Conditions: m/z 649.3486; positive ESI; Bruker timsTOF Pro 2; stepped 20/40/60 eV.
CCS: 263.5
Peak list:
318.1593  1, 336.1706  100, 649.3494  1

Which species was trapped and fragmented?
[2M+Na]+
Determine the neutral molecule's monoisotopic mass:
313.1790
Best-fit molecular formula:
C18H23N3O2
Formula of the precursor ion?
C36H46N6NaO4+
